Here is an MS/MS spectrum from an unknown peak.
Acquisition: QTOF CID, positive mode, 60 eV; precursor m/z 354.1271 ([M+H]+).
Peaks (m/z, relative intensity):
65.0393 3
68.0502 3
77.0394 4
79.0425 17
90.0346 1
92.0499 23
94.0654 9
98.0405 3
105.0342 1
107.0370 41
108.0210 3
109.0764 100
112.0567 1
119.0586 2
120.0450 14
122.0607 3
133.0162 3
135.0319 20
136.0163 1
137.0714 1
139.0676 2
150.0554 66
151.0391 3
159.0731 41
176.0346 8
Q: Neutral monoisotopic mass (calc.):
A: 353.1187
Q: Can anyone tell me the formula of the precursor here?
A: C16H18F2N3O4+
Q: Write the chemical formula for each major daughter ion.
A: 159.0731 C7H9F2N2+; 150.0554 C8H8NO2+; 109.0764 C6H9N2+; 107.0370 C6H5NO+; 92.0499 C6H6N+
Q: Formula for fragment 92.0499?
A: C6H6N+
Q: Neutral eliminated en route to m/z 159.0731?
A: C9H9NO4
Q: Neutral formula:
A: C16H17F2N3O4
Q: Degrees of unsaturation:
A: 9
Q: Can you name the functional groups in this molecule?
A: carboxylic acid; amide; methoxy; benzene ring; pyrazole
Q: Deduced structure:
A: COc1cc(NC(=O)Cc2c(C)nn(C(F)F)c2C)ccc1C(=O)O
